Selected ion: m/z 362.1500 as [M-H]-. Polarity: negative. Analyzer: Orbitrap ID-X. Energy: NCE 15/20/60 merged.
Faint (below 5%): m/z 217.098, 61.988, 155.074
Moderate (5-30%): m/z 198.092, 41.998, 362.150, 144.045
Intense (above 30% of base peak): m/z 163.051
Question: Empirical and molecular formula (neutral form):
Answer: C21H21N3O3
Question: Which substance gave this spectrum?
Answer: Austamide
Question: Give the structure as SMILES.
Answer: CC1(C)C=CN2C(=O)C3=CCCN3C(=O)C2CC12Nc1ccccc1C2=O
Question: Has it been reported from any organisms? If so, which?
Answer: Aspergillus ustus
